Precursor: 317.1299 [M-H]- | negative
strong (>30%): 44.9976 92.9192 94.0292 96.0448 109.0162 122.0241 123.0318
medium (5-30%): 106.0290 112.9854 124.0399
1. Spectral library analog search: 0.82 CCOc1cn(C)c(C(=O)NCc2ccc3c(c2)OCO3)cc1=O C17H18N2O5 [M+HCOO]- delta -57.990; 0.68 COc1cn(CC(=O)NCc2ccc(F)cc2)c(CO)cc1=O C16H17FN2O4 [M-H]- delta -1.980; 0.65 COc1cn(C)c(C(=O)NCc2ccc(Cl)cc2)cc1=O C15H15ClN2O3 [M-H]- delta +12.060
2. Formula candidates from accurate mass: C11H20FN6O2P (+0.7 ppm), C17H19FN2O3 (-2.5 ppm), C10H24F2N4OS2 (+3.8 ppm), C19H23ClO2 (-4.7 ppm); 23 CHNOPSFCl formulas within 5 ppm
3. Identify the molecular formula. C17H19FN2O3
4. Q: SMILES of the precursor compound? CCOc1cn(C)c(C(=O)NCCc2ccc(F)cc2)cc1=O
5. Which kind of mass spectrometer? Orbitrap ID-X
6. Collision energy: 60% (normalized)
